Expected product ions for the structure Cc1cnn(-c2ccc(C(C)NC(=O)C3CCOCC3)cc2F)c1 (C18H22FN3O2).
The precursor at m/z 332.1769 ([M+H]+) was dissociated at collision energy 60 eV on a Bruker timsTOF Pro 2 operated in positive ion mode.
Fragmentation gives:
- Big peaks (30-100%): 203.0984 [C12H12FN2+], 188.0742 [C11H9FN2+], 168.0689, 161.0640 [C10H8FN+], 148.0560 [C9H7FN+], 128.0498, 122.0529 [C8H7F+], 115.0547, 109.0452 [C7H6F+], 101.0390 [C8H5+]
- Mid-size peaks (5-30%): 187.0673 [C11H8FN2+], 183.0912 [C12H11N2+], 176.0870 [C11H11FN+], 159.0610, 156.0807, 135.0611, 133.0446, 129.0702, 128.0623, 121.0449 [C8H6F+]
Collision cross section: 187.5
